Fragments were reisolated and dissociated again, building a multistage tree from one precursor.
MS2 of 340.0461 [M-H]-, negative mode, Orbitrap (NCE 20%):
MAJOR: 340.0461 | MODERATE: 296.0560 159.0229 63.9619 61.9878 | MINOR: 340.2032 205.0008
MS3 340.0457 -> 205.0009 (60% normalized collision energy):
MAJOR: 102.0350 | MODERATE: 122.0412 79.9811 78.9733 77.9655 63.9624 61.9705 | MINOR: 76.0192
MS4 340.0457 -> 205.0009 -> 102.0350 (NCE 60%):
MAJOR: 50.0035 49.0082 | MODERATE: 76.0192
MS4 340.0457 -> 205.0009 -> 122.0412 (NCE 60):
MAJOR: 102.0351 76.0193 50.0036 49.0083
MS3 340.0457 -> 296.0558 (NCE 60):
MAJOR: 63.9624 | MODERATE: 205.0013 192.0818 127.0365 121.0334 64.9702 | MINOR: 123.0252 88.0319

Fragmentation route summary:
C15H12F2NO4S- -(C8H7O2)-> C7H5F2NO2S- -(F2HO2S)-> C7H4N-
C15H12F2NO4S- -(CO2)-> C14H12F2NO2S-
- Proposed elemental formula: C15H13F2NO4S
- What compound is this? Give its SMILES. O=C(O)c1cccc(CNS(=O)(=O)c2ccc(C(F)F)cc2)c1
